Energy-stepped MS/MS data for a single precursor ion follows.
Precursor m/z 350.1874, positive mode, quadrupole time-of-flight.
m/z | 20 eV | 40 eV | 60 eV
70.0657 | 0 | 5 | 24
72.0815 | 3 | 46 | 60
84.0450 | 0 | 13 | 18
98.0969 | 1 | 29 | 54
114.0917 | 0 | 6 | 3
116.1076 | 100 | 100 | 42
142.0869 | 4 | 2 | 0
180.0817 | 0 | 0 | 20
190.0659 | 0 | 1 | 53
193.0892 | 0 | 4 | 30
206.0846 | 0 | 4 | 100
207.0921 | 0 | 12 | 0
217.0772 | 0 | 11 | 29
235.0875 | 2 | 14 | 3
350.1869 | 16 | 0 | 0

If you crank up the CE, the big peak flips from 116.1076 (C6H14NO+) to 206.0846 (C14H10N2+).
{"adduct": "[M+H]+", "fragments": "235.0875 C15H11N2O+; 217.0772 C15H9N2+; 207.0921 C14H11N2+; 206.0846 C14H10N2+; 193.0892 C14H11N+; 190.0659 C14H8N+; 116.1076 C6H14NO+; 98.0969 C6H12N+", "formula": "C21H23N3O2", "smiles": "CC1CN(C(=O)Nc2c(-c3ccccc3)[nH]c3ccccc23)CCCO1"}
